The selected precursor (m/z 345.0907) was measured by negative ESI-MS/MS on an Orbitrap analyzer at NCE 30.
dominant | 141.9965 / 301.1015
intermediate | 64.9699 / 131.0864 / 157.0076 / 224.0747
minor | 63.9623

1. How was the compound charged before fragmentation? [M-H]-
2. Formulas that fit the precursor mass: C17H18N2O4S (-2.2 ppm), C8H17F3N8S2 (+2.9 ppm), C9H16F6N2O5 (+4.7 ppm); 51 CHNOPSFCl formulas within 5 ppm
3. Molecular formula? C17H18N2O4S
4. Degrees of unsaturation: 10
5. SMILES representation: C1C(Cc2ccccc2)CCN1S(=O)(=O)c1cncc(C(=O)O)c1
